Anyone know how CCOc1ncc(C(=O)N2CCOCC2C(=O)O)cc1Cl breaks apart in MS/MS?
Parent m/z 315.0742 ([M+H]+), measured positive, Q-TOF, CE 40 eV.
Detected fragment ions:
dominant (> 30 %) | 155.9854 [C6H3ClNO2+]
intermediate (5–30 %) | 127.9904 [C5H3ClNO+], 158.0011 [C6H5ClNO2+], 173.9959, 184.0169 [C8H7ClNO2+], 287.0432 [C11H12ClN2O5+]
minor (≤ 5 %) | 72.9844, 86.0607 [C4H8NO+]
CCS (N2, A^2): 172.8
